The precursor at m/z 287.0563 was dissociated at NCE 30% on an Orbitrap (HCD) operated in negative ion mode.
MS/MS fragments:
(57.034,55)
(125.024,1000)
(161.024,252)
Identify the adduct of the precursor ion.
[M-H]-
Formula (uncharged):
C15H12O6
Which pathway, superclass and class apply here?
Shikimates and Phenylpropanoids; Flavonoids
Please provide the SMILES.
O=C1CC(c2c(O)cccc2O)Oc2cc(O)cc(O)c21
Which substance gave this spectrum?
4H-1-Benzopyran-4-one, 2-(2,6-dihydroxyphenyl)-2,3-dihydro-5,7-dihydroxy-, (2S)-
Natural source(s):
Scutellaria baicalensis
